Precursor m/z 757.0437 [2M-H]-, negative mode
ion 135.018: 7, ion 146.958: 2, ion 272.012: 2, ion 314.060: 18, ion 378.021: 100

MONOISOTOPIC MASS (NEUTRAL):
379.0272
Formula:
C13H12F3N3O3S2
Parent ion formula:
C26H23F6N6O6S4-
Exercise: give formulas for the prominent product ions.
135.018 C4H2F3N2-
Elucidated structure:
CC1CC(NC(=O)c2cc(C(F)(F)F)n[nH]2)c2ccsc2S1(=O)=O
Instrument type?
Bruker timsTOF Pro 2
CE:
20/40/60 eV combined
Collision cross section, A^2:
241.2
